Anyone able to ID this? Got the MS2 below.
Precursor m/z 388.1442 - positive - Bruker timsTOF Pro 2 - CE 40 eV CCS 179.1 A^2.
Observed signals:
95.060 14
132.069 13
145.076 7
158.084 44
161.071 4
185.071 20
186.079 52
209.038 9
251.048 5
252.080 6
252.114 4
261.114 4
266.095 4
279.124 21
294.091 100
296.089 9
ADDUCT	[M+H]+
FORMULA	C18H21N5O3S
SMILES	c1ccc(NC(=O)CCc2nc3cc(S(=O)(=O)N(C)C)ccc3n2C)cn1
